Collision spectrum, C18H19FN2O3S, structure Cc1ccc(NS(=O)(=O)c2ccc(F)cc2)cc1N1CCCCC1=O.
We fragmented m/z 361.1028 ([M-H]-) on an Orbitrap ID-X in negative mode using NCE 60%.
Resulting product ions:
**Strong (30-100%)** 203.118 / 361.102
**Medium (5-30%)** 158.991 / 202.110 / 241.114 / 297.140 / 225.082 / 147.092 / 111.025 / 198.072 / 215.098 / 95.030 / 239.098
**Weak (0-5%)** 98.061 / 136.001 / 295.124
